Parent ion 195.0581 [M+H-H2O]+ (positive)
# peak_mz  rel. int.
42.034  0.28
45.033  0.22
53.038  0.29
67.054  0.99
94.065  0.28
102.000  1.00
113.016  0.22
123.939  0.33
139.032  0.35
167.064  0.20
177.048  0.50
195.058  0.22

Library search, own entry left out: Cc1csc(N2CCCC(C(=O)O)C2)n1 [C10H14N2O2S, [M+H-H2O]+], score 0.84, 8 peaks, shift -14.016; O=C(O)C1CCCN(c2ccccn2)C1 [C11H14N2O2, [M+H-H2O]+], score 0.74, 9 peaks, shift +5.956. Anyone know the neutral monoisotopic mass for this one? 212.0619. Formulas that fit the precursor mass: C8H14ClFO3 (-0.8 ppm), C9H12N2O2S (-2.6 ppm), C7H6F2N6 (-3.8 ppm), C11H13ClO2 (+4.6 ppm), C9H9F5 (-5.0 ppm); 7 CHNOPSFCl formulas within 5 ppm. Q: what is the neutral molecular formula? C9H12N2O2S. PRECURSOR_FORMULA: C9H11N2OS+. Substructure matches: carboxylic acid; piperidine; thiazole. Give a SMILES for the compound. O=C(O)C1CCCN(c2nccs2)C1. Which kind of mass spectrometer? Orbitrap ID-X. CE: NCE 45.
